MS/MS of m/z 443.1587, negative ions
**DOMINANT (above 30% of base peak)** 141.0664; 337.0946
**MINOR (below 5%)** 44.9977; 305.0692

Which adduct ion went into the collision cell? [M+HCOO]-
Which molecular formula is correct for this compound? C19H27ClN2O5
Please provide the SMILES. c1cc(Cl)ccc1C(CC(=O)OC)NC(=O)C(NC(=O)OC(C)C)C(C)C
Molecule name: (S,S)-Valifenalate
Instrument: Orbitrap ID-X
CE: NCE 20
